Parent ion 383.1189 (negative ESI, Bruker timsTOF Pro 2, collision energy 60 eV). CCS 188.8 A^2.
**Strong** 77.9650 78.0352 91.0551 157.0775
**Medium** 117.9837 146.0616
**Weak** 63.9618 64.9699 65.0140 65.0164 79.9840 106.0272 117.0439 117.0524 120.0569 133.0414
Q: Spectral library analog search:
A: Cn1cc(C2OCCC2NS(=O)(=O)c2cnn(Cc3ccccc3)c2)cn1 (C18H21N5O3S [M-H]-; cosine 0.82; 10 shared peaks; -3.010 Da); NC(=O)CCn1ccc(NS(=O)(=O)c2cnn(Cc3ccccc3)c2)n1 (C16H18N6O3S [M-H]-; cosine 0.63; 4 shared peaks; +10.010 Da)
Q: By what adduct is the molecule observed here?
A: [M-H]-
Q: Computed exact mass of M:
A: 384.1256
Q: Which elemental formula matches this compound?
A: C19H20N4O3S
Q: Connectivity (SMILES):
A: O=S(=O)(NC1CCOC1c1cccnc1)c1cnn(Cc2ccccc2)c1
